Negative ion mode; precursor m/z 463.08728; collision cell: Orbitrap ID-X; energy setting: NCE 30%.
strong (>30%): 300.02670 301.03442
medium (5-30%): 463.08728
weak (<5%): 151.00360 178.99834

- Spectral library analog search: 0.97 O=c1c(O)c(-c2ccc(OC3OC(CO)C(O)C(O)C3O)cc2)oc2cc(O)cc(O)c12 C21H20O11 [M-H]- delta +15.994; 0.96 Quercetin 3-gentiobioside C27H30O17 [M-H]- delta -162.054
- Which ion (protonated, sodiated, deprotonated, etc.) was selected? [M-H]-
- Formula: C21H20O12
- Top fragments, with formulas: 301.03442 C15H9O7-, 300.02670 C15H8O7-
- Classification: Phenylpropanoids and polyketides > Flavonoids > Flavonoid glycosides
- From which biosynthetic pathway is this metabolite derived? Shikimates and Phenylpropanoids > Flavonoids > Flavonols
- Connectivity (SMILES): O=c1c(OC2OC(CO)C(O)C(O)C2O)c(-c2ccc(O)c(O)c2)oc2cc(O)cc(O)c12
